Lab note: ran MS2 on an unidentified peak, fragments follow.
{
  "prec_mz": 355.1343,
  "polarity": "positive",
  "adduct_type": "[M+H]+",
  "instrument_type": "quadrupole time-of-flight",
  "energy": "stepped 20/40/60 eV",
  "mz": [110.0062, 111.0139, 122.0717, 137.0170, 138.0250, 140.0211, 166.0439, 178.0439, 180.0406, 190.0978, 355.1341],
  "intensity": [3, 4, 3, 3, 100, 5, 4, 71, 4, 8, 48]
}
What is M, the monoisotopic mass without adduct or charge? 354.1263
Give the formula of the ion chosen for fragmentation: C17H19N6OS+
List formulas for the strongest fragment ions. 190.0978 C10H12N3O+, 178.0439 C8H8N3S+, 166.0439 C7H8N3S+
What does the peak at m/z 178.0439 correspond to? C8H8N3S+
What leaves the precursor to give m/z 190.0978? C7H7N3S
So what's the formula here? C17H18N6OS
rdbe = 12
Which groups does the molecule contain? lactam; aniline nitrogen; pyridine; pyrazole; thiazole
Proper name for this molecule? 1-[6-({[4-(1-methyl-1H-pyrazol-4-yl)-1,3-thiazol-2-yl]methyl}amino)pyridin-3-yl]pyrrolidin-2-one
Suggested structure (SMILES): Cn1cc(-c2csc(CNc3ccc(N4CCCC4=O)cn3)n2)cn1
